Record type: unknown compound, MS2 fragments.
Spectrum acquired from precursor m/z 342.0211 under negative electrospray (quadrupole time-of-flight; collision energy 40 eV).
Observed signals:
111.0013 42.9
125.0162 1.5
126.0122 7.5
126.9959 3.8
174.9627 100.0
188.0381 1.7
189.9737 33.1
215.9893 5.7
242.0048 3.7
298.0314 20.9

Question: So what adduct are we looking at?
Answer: [M-H]-
Question: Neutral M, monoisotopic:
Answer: 343.0281
Question: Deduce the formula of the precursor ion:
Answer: C14H13ClNO5S-
Question: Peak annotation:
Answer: 298.0314 C13H13ClNO3S-; 242.0048 C10H9ClNO2S-; 215.9893 C8H7ClNO2S-; 189.9737 C6H5ClNO2S-; 174.9627 C6H4ClO2S-; 126.9959 C6H4ClO-; 111.0013 C6H4Cl-
Question: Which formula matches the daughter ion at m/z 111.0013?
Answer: C6H4Cl-
Question: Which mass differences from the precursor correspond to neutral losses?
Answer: CO2 (carbon dioxide) to 298.0314
Question: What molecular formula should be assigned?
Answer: C14H14ClNO5S
Question: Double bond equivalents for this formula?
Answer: 8
Question: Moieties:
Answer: carboxylic acid; sulfonamide; benzene ring; aryl chloride
Question: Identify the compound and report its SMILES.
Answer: O=C(O)c1ccc(S(=O)(=O)NC2CC3OC2C2CC32)c(Cl)c1
